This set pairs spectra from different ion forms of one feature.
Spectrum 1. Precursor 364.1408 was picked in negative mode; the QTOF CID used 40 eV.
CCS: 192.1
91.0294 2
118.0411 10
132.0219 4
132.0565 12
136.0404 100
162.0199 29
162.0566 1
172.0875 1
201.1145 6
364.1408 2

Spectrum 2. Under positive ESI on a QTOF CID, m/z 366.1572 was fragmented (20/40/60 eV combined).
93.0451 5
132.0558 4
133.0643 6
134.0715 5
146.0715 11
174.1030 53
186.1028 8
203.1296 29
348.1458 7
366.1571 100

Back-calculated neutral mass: 365.1481 from 364.1408 as [M-H]-; 365.1499 from 366.1572 as [M+H]+.
Neutral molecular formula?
C19H19N5O3
Annotate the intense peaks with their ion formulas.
from the [M+H]+ precursor, 348.1458 C19H18N5O2+; 203.1296 C11H15N4+; 186.1028 C11H12N3+; 174.1030 C10H12N3+; 146.0715 C8H8N3+
SMILES:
O=C(Cc1ccc([N+](=O)[O-])cc1)N1CCCC(c2nnc3ccccn23)C1
